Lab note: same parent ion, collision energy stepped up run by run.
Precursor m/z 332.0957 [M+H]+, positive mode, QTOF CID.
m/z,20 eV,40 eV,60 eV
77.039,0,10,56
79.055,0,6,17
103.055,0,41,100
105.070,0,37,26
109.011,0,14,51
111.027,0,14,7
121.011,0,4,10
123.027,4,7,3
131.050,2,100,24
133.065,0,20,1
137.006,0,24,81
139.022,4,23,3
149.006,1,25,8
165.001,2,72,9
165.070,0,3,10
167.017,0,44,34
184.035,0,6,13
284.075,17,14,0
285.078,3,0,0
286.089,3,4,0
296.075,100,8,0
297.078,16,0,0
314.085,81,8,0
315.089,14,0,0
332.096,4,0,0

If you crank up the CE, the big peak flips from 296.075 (C17H14NO2S+) to 103.055 (C8H7+).
Q: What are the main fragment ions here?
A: 314.085 C17H16NO3S+, 296.075 C17H14NO2S+, 284.075 C16H14NO2S+, 167.017 C8H7O2S+, 165.001 C8H5O2S+, 149.006 C8H5OS+, 139.022 C7H7OS+, 137.006 C7H5OS+
Q: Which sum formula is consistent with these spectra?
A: C17H17NO4S
Q: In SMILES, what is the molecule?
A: c1(CCNC(=O)c2cc3c(s2)CCOC3)cccc(C(=O)O)c1
